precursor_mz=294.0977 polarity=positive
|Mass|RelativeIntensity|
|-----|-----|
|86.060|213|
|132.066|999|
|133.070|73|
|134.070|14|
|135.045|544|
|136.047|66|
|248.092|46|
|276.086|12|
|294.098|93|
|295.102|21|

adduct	[M+H]+
candidate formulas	C10H12ClN9 (0.0 ppm), C10H11F4N5O (+1.5 ppm), C14H15NO6 (+1.7 ppm), C12H12FN5O3 (-6.8 ppm), C7H15F4N5OS (-10.0 ppm); 33 CHNOPSFCl formulas within 10 ppm
formula	C14H15NO6
precursor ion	C14H16NO6+
diagnostic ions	135.045 = methylenedioxybenzyl or methoxybenzoyl
smiles	O=C(O)C1COCCN1C(=O)Cc1ccc2c(c1)OCO2
instrument	Bruker timsTOF Pro 2
collision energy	20 eV
ccs	164.3
